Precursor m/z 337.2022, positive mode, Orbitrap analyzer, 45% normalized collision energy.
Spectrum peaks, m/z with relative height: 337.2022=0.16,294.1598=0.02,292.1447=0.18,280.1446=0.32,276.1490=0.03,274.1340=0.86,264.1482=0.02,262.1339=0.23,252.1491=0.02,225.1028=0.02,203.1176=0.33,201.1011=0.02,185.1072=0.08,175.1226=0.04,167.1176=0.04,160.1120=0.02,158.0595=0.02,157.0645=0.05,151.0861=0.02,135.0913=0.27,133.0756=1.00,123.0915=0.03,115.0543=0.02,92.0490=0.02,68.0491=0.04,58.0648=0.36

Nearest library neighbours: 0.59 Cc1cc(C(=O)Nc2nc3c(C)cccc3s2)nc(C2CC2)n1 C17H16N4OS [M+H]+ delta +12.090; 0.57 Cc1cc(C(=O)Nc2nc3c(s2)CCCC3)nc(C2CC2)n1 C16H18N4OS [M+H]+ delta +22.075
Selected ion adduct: [M+H]+
Neutral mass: 336.1950
Formulas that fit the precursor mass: C12H25F5N4O (+0.2 ppm), C20H24N4O (-0.3 ppm), C16H29FO6 (+0.3 ppm), C19H28O5 (+3.7 ppm), C13H21FN10 (+4.3 ppm); 13 CHNOPSFCl formulas within 5 ppm
Write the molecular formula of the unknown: C20H24N4O
Main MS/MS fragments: 274.1340 C18H16N3+; 133.0756 C8H9N2+; 58.0648 C3H8N+
functional_groups: amide, tertiary amine, benzene ring, pyrimidine
Structure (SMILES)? CCN1CCc2c(cccc2NC(=O)c2cc(C)nc(C3CC3)n2)C1
